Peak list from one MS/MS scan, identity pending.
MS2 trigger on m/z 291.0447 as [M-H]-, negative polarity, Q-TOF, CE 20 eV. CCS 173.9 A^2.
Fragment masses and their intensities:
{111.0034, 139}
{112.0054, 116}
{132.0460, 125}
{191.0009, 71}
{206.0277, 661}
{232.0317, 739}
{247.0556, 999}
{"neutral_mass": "292.0518", "precursor_ion": "C13H11N2O4S-", "fragments": "247.0556 C12H11N2O2S-, 232.0317 C11H8N2O2S-, 111.0034 C4H3N2S-", "neutral_losses": "CO2 (carbon dioxide) to 247.0556", "formula": "C13H12N2O4S", "rdbe": "9", "groups": "carboxylic acid, amide, methoxy, benzene ring, thiazole", "smiles": "COc1cccc(C(=O)NCc2nc(C(=O)O)cs2)c1"}
